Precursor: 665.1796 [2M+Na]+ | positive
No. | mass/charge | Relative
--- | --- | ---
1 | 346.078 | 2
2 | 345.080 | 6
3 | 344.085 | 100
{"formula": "C15H16FN3O2S", "precursor_ion": "C30H32F2N6NaO4S2+", "rdbe": "9", "instrument": "Bruker timsTOF Pro 2", "collision_energy": "20/40/60 eV combined", "ccs": "255.1"}
